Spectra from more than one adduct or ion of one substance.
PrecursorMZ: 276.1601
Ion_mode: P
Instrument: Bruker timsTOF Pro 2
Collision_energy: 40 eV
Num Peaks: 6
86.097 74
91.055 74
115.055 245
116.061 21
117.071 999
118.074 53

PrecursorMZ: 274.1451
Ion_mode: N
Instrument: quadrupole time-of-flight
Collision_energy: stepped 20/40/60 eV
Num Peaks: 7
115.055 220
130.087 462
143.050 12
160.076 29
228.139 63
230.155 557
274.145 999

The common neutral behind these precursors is 275.1528 from 276.1601 as [M+H]+; 275.1524 from 274.1451 as [M-H]-.
{"formula": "C16H21NO3", "fragments": "from the [M+H]+ precursor, 117.071 C9H9+; 115.055 C9H7+; 91.055 C7H7+; 86.097 C5H12N+", "smiles": "c12ccccc1CC(C(=O)NC(CC(C)C)C(=O)O)C2"}
